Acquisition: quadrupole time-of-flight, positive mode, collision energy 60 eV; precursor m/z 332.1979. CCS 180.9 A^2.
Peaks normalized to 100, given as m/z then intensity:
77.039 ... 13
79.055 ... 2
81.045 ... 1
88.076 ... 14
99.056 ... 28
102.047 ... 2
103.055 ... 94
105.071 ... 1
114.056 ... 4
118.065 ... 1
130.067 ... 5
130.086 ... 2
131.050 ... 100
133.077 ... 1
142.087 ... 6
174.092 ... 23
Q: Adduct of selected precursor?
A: [M+H]+
Q: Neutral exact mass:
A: 331.1896
Q: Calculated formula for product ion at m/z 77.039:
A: C6H5+
Q: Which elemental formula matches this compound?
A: C18H25N3O3
Q: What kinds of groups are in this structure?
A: amide; lactam; tertiary amine; benzene ring; morpholine
Q: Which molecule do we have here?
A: 1-[3-(morpholin-4-yl)-3-oxopropyl]-7-phenyl-1,4-diazepan-5-one
Q: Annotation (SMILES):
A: O=C1CC(c2ccccc2)N(CCC(=O)N2CCOCC2)CCN1
